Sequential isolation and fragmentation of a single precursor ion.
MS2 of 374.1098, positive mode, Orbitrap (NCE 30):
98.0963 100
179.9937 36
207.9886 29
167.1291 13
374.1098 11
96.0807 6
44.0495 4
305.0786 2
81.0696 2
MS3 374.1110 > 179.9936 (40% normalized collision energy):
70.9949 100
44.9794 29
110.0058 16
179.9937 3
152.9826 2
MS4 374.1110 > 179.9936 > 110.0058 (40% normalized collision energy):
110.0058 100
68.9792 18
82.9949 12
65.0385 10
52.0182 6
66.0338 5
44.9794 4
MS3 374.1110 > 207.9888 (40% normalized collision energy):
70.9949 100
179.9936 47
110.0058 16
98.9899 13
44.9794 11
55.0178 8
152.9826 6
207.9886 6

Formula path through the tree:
C17H20N5OS2+ -(C9H14N4O)-> C8H6NS2+ -(C3H2S)-> C5H4NS+
C17H20N5OS2+ -(C8H14N4)-> C9H6NOS2+
Adduct	[M+H]+
Formula	C17H19N5OS2
Smiles	O=C(Cc1csc(-c2cccs2)n1)N1CCC(Cn2ccnn2)CC1
Name	2-[2-(thiophen-2-yl)-1,3-thiazol-4-yl]-1-{4-[(1H-1,2,3-triazol-1-yl)methyl]piperidin-1-yl}ethan-1-one
